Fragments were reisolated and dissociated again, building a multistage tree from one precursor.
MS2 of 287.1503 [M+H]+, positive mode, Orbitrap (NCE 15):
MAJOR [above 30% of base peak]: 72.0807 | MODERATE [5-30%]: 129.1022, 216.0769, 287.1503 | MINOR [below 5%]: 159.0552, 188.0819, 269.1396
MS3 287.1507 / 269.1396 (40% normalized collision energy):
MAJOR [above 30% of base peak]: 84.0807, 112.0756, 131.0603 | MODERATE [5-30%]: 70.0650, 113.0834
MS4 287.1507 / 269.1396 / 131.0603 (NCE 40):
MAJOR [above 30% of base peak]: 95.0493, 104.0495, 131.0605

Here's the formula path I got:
C15H19N4O2+, minus H2O gives C15H17N4O+, minus C7H10N2O gives C8H7N2+
{"formula": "C15H18N4O2", "smiles": "O=C(Cc1ccc2[nH]ncc2c1)NCC(=O)N1CCCC1"}
